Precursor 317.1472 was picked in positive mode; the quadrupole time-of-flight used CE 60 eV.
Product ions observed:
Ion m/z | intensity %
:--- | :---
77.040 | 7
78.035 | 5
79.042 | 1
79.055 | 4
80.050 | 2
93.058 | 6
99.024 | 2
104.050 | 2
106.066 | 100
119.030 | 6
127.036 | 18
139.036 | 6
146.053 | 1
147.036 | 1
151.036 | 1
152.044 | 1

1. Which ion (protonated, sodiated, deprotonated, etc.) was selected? [M+H]+
2. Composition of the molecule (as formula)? C18H18F2N2O
3. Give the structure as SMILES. O=C(CCc1ccncc1)NCC1(c2ccc(F)cc2F)CC1
